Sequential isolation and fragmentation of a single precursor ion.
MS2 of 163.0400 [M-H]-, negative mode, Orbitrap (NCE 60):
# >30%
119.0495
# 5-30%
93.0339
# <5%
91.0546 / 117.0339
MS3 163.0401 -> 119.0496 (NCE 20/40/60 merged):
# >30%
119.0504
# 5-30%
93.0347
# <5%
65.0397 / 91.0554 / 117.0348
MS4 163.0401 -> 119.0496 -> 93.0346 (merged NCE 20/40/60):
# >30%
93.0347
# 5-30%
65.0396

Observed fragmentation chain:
C9H7O3- -(CO2)-> C8H7O- -(C2H2)-> C6H5O-
formula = C9H8O3
smiles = O=C(O)C=Cc1ccc(O)cc1
name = p-coumaric acid
